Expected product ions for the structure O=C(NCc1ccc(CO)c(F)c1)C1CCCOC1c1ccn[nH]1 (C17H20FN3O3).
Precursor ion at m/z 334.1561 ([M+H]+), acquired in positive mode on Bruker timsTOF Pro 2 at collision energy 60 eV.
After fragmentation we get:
strong (>30%): 80.051 81.046 107.062 109.045 [C7H6F+] 133.077
medium (5-30%): 91.055 95.026 95.061 106.066 111.062 [C7H8F+] 119.061 135.092
Collision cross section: 167.5
